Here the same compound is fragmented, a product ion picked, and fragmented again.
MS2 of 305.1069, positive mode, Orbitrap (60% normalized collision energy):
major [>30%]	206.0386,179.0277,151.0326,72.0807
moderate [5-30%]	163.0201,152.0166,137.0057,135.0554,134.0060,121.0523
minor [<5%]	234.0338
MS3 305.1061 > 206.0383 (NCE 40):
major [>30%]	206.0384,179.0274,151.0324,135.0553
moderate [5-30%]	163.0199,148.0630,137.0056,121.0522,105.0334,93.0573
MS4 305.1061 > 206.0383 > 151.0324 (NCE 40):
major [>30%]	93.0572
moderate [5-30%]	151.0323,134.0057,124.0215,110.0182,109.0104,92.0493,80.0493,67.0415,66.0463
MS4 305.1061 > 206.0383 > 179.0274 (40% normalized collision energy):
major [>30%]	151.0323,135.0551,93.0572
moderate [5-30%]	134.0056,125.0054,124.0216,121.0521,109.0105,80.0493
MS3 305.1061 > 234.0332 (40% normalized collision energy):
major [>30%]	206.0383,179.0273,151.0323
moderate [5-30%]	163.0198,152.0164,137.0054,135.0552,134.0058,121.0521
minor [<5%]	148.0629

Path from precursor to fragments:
C14H17N4O2S+ -(C5H9NO)-> C9H8N3OS+ -(C2HNO)-> C7H7N2S+
C14H17N4O2S+ -(C5H9NO)-> C9H8N3OS+ -(CHN)-> C8H7N2OS+
C14H17N4O2S+ -(C4H9N)-> C10H8N3O2S+
Ionization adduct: [M+H]+. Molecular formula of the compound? C14H16N4O2S. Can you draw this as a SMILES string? Cc1ccc(C(c2sc3ncnn3c2O)N2CCCC2)o1.
